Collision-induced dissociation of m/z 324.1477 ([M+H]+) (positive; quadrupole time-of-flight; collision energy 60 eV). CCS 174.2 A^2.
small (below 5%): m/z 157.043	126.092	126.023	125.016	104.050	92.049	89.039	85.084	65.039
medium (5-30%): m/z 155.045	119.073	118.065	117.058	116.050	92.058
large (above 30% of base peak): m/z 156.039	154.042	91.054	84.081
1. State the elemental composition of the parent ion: C16H23ClN3O2+
2. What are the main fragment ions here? 154.042 C8H9ClN+, 119.073 C8H9N+, 118.065 C8H8N+, 117.058 C8H7N+, 116.050 C8H6N+, 91.054 C7H7+, 84.081 C5H10N+, 65.039 C5H5+
3. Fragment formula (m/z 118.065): C8H8N+
4. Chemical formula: C16H22ClN3O2
5. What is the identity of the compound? N-(1-{2-[(2-chloro-3-methylphenyl)amino]acetyl}piperidin-3-yl)acetamide
6. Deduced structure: CC(=O)NC1CCCN(C(=O)CNc2cccc(C)c2Cl)C1
